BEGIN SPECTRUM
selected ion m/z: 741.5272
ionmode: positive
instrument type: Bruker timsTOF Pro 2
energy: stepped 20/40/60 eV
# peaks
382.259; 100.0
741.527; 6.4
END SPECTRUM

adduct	[2M+Na]+
neutral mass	359.2685
formula	C20H33N5O
precursor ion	C40H66N10NaO2+
